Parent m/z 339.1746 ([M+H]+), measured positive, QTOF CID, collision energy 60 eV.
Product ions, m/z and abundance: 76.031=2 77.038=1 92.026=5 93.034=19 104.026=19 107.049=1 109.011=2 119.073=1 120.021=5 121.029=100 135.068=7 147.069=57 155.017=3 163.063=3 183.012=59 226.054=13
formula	C17H26N2O3S
name	N-[2-(2-ethylpiperidin-1-yl)ethyl]-4-methanesulfonylbenzamide
smiles	CCC1CCCCN1CCNC(=O)c1ccc(S(C)(=O)=O)cc1
